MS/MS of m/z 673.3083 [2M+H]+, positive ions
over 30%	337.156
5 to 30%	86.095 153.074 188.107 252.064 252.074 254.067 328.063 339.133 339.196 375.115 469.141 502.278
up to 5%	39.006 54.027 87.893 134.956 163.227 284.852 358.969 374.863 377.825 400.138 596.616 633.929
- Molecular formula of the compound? C17H24N2O3S
- Fragment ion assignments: 188.107 C12H14NO+, 86.095 C5H12N+
- What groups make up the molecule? amide, sulfonamide, benzene ring
- Identify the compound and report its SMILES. O=C(NCCS(=O)(=O)NCC1CCC1)C1CC1c1ccccc1
- Best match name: N-{2-[(cyclobutylmethyl)sulfamoyl]ethyl}-2-phenylcyclopropane-1-carboxamide
- MS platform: Bruker timsTOF Pro 2
- Collision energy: stepped 20/40/60 eV
- CCS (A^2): 247.9
